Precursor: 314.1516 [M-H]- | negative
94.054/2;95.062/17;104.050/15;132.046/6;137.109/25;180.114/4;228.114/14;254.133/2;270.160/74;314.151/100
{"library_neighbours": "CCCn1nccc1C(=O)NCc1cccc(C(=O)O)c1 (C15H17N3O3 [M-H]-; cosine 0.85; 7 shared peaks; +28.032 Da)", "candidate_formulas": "C10H21N9OS (-0.3 ppm), C11H27Cl2N5O (-1.2 ppm), C17H21N3O3 (+1.9 ppm), C14H28ClF2NS (-3.3 ppm), C11H22N7O2P (+5.1 ppm); 34 CHNOPSFCl formulas within 10 ppm", "formula": "C17H21N3O3", "rdbe": "9", "smiles": "CCCn1nc(C)c(C(=O)NCc2cccc(C(=O)O)c2)c1C", "instrument": "Bruker timsTOF Pro 2", "collision_energy": "20/40/60 eV combined", "ccs": "189.0"}
